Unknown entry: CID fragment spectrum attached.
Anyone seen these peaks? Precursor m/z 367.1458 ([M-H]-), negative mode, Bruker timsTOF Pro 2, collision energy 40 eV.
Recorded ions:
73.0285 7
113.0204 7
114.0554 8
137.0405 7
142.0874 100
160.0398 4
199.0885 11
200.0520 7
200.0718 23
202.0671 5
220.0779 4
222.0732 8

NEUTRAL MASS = 368.1548
PRECURSOR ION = C18H21F2N2O4-
FRAGMENTS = 222.0732 C12H10F2NO-, 202.0671 C12H9FNO-, 200.0520 C12H7FNO-, 142.0874 C7H12NO2-, 114.0554 C5H8NO2-, 113.0204 C6H3F2-, 73.0285 C3H5O2-
FORMULA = C18H22F2N2O4
RDBE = 8
GROUPS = carboxylic acid, amide, benzene ring, aryl fluoride
SMILES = C(C)(CN(C(=O)CC(NC(C)=O)c1c(F)cccc1F)C1CC1)C(=O)O
